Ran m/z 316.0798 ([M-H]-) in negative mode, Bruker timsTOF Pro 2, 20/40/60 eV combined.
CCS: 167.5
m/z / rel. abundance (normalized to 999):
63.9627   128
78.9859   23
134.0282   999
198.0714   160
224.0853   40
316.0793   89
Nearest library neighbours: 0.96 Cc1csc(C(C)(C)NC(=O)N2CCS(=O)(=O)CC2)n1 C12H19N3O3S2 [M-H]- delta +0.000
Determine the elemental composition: C12H19N3O3S2
Formula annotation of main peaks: 198.0714 C8H12N3OS-; 134.0282 C4H8NO2S-; 63.9627 O2S-
Neutral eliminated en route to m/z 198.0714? C4H6O2S
Give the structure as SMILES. CCC(C)(NC(=O)N1CCS(=O)(=O)CC1)c1nccs1
